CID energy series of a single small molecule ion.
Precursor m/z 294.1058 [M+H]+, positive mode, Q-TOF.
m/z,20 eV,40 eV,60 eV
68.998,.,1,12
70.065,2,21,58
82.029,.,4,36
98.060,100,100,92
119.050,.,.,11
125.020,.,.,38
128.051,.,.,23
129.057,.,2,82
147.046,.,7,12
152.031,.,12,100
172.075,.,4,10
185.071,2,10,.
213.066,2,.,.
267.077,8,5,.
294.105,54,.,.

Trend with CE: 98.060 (C5H8NO+) dominant early, 152.031 (C8H4F2N+) dominant late.
Fragments	185.071 C11H9N2O+; 152.031 C8H4F2N+; 125.020 C7H3F2+; 98.060 C5H8NO+; 82.029 C4H4NO+; 70.065 C4H8N+; 68.998 C3HO2+
Formula	C14H13F2N3O2
Smiles	N#Cc1c(F)cc(CNC(=O)C2CCCC(=O)N2)cc1F
